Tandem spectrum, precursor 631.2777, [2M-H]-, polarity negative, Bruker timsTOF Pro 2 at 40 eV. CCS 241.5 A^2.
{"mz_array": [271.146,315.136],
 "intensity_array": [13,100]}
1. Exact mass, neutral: 316.1423
2. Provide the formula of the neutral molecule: C17H20N2O4
3. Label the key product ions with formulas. 315.136 C17H19N2O4-, 271.146 C16H19N2O2-
4. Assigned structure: CC1(C(=O)O)CCN(C(=O)c2cccc(N3CCCC3=O)c2)C1
